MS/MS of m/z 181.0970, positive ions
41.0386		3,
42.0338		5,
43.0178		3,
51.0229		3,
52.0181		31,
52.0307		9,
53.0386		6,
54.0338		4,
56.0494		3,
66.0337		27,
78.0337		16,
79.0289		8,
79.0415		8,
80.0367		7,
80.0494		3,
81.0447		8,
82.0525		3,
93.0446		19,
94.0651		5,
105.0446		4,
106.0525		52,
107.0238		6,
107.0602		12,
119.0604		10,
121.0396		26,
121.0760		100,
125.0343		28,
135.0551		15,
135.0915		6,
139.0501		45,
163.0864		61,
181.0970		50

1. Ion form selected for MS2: [M+H]+
2. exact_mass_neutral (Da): 180.0899
3. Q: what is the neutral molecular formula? C9H12N2O2
4. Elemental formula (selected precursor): C9H13N2O2+
5. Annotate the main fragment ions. 163.0864 C9H11N2O+; 139.0501 C6H7N2O2+; 125.0343 C5H5N2O2+; 121.0760 C7H9N2+; 121.0396 C6H5N2O+; 106.0525 C6H6N2+; 93.0446 C5H5N2+; 78.0337 C5H4N+
6. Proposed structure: CC1CCCc2ncc(C(=O)O)n21
7. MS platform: Orbitrap ID-X, MSn scans merged into one pseudo-MS2
8. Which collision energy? merged NCE 20/40/45/60
